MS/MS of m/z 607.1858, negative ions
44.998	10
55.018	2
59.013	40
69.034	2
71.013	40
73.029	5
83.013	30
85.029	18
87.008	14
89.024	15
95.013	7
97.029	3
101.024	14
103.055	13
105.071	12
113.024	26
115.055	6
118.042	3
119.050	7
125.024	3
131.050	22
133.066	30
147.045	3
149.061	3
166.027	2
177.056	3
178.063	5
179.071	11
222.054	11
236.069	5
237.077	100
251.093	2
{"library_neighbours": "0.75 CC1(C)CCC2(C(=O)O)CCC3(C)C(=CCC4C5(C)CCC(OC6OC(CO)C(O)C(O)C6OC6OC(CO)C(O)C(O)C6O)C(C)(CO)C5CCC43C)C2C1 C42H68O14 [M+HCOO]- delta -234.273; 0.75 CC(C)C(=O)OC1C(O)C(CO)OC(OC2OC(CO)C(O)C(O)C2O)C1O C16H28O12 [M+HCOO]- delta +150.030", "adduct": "[M+HCOO]-", "candidate_formulas": "C21H34N6O8S2 (-0.6 ppm), C21H32ClFN8O5S (-2.3 ppm), C32H32ClFN2O2S (+3.4 ppm), C24H34O15 (-3.9 ppm); 317 CHNOPSFCl formulas within 5 ppm", "formula": "C24H34O15", "fragments": "237.077 C12H13O5-, 133.066 C9H9O-, 131.050 C9H7O-, 113.024 C5H5O3-, 85.029 C4H5O2-, 83.013 C4H3O2-, 71.013 C3H3O2-, 59.013 C2H3O2-", "diagnostic_ions": "113.024 = hexuronic-acid or hexose ring fragment; 59.013 = acetate or sugar cross-ring ion", "class": "Phenylpropanoids and polyketides > Cinnamic acids and derivatives", "smiles": "COc1cc(C=CC(=O)OC2C(O)C(CO)OC2(CO)OC2OC(CO)C(O)C(O)C2O)cc(OC)c1OC", "name": "Glomeratose A", "main_family": "Polygalaceae", "instrument": "Orbitrap ID-X", "collision_energy": "60% (normalized)"}
